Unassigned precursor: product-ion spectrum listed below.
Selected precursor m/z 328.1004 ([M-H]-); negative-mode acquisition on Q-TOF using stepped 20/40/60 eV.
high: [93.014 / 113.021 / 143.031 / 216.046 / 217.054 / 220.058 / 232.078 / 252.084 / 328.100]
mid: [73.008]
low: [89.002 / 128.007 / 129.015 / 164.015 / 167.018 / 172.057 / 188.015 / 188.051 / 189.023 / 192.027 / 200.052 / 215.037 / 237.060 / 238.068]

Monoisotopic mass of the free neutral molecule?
329.1075
Parent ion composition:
C15H16F2NO5-
Main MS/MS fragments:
220.058 C12H8F2NO-, 216.046 C12H7FNO2-, 143.031 C7H5F2O-, 113.021 C6H3F2-, 93.014 C6H2F-
Calculated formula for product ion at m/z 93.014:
C6H2F-
Q: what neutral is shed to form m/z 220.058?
C3H8O4
Formula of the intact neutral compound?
C15H17F2NO5
How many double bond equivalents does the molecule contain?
7
Which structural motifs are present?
carboxylic acid, amide, methoxy, benzene ring, pyrrolidine, aryl fluoride
What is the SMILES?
COCC1(C(=O)O)CCN(C(=O)c2c(F)ccc(F)c2OC)C1
Known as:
1-(3,6-difluoro-2-methoxybenzoyl)-3-(methoxymethyl)pyrrolidine-3-carboxylic acid
